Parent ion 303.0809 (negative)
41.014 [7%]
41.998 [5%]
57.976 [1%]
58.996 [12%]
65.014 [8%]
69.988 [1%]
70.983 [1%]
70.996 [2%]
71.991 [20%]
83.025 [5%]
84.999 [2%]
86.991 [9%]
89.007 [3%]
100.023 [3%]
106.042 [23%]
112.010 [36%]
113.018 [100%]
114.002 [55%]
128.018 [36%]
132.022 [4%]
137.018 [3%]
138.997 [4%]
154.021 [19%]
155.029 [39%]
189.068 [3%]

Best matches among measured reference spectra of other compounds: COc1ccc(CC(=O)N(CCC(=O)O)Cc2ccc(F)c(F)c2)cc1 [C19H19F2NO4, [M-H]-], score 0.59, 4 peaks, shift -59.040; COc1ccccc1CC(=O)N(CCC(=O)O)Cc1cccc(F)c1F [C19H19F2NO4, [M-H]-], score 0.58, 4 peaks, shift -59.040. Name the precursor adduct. [M-H]-. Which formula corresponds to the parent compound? C15H16N2O3S. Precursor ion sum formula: C15H15N2O3S-. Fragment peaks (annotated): 155.029 C6H7N2OS-; 154.021 C6H6N2OS-; 132.022 C8H4O2-; 128.018 C5H6NOS-; 113.018 C4H5N2S-; 112.010 C4H4N2S-; 106.042 C7H6O-; 41.998 CNO-. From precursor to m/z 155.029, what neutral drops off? C9H8O2. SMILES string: COc1ccc(CC(=O)Nc2nc(C)c(C(C)=O)s2)cc1. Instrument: Orbitrap ID-X. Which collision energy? NCE 60.
